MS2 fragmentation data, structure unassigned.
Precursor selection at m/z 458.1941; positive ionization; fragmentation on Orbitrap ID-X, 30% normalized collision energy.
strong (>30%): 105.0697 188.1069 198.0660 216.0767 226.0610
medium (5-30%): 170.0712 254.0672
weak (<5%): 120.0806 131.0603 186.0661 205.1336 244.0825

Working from [M+H]+: M = 458.1941 - 1.0073 = 457.1868 Da.
A 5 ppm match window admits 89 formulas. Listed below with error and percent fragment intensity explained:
C21H32NO8P +0.6 ppm, 96%
C19H26F3N7OS -0.7 ppm, 100%
C21H24FN7O4 -1.2 ppm, 100%
C24H23N7O3 +1.3 ppm, 100%
Result: C24H23N7O3 (+1.3 ppm, RDBE 17). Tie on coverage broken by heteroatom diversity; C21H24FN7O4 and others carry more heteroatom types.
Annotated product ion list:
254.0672 C12H8N5O2+, loss of C12H16N2O
205.1336 C12H17N2O+, loss of C12H7N5O2
188.1069 C12H14NO+, loss of C12H10N6O2
105.0697 C8H9+, loss of C16H15N7O3
Portions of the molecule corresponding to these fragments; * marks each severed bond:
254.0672 *C(=O)Cn1cnc2c(nnn2-c2ccccc2)c1=O
205.1336 *NCc1ccccc1CN1CCCC1=O
188.1069 *Cc1ccccc1CN1CCCC1=O
105.0697 *Cc1ccccc1C*
All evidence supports C24H23N7O3 with the connectivity c12nnn(-c3ccccc3)c1ncn(CC(=O)NCc1ccccc1CN1CCCC1=O)c2=O.
